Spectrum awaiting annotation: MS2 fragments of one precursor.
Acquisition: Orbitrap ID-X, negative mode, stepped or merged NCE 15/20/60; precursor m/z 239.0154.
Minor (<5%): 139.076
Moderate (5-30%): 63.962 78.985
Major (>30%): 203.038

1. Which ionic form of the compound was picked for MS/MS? [M+Cl]-
2. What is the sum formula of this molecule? C8H12O4S
3. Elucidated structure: O=C(O)C12CCC(C1)S(=O)(=O)CC2
